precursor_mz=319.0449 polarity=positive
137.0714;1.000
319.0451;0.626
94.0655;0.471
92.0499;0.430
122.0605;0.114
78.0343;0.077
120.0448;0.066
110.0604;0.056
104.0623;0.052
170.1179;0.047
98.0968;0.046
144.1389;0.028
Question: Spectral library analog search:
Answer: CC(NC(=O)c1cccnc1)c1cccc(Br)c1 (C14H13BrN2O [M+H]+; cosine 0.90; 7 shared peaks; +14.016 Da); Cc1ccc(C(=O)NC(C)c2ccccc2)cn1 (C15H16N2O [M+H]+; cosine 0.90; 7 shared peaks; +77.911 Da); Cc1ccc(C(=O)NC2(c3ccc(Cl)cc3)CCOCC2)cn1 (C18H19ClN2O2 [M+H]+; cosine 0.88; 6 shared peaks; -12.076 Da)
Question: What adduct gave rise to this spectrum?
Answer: [M+H]+
Question: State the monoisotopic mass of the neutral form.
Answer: 318.0368
Question: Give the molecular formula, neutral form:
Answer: C15H15BrN2O
Question: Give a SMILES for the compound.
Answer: Cc1ccc(C(=O)NC(C)c2cccc(Br)c2)cn1
Question: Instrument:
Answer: Bruker timsTOF Pro 2
Question: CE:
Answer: 20/40/60 eV combined
Question: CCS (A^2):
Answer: 175.8
